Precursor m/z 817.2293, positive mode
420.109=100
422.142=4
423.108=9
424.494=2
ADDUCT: [2M+Na]+
FORMULA: C21H20ClN3O3
INSTRUMENT: Bruker timsTOF Pro 2
COLLISION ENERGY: 60 eV
CCS: 277.5
